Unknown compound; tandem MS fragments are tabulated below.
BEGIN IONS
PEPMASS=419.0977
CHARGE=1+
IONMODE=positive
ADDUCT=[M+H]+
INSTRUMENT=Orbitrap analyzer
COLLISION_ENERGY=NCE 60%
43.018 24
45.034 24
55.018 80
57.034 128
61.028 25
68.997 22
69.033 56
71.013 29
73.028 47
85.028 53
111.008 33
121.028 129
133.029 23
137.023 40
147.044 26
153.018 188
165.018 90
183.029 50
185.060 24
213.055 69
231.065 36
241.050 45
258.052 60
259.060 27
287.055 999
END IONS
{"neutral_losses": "C5H8O4 (an anhydropentose) to 287.055", "formula": "C20H18O10", "class": "Phenylpropanoids and polyketides > Flavonoids > Flavonoid glycosides", "np_class": "Shikimates and Phenylpropanoids / Flavonoids / Flavonols", "name": "Juglanin", "smiles": "O=c1c(OC2OC(CO)C(O)C2O)c(-c2ccc(O)cc2)oc2cc(O)cc(O)c12"}
